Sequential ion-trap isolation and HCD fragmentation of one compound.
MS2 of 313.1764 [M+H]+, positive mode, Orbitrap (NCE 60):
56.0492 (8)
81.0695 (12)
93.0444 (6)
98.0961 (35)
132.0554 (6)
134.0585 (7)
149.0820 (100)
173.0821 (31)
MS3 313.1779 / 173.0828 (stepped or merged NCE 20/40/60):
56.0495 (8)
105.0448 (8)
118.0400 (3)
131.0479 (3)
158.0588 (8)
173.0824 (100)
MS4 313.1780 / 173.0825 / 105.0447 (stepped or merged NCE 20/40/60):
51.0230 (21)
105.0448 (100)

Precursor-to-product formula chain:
C16H21N6O+, minus C7H12N2O gives C9H9N4+, minus C3H4N2 gives C6H5N2+
What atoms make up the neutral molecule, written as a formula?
C16H20N6O
What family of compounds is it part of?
Piperidines / N-acylpiperidines
Canonical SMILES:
CC1CCN(C(=O)CC#N)CC1N(C)c1ncnc2[nH]ccc12
Name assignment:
Tofacitinib
